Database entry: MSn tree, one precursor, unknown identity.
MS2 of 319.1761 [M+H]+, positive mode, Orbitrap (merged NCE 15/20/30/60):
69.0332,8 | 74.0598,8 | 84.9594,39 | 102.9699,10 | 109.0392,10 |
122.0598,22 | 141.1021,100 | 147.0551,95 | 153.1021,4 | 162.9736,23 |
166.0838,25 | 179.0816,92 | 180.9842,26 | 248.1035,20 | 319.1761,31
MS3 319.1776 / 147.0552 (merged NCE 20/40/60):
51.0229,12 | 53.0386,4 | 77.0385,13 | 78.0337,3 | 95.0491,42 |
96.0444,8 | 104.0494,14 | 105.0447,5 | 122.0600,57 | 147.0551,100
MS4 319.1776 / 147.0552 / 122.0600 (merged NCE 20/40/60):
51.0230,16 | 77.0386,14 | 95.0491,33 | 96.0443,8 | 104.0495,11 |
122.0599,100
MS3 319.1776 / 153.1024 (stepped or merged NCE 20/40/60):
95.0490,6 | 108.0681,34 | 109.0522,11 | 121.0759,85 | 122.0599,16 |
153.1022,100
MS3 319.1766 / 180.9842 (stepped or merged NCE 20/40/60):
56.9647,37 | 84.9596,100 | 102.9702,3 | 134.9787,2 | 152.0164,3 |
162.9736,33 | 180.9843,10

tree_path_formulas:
C16H23N4O3+, minus C8H16N2O2 gives C8H7N2O+
C16H23N4O3+, minus C8H10N2O2 gives C8H13N2O+
1. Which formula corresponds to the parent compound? C16H22N4O3
2. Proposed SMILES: COCCc1ccnc(NC(=O)N2CC(NC(=O)C3CC3)C2)c1
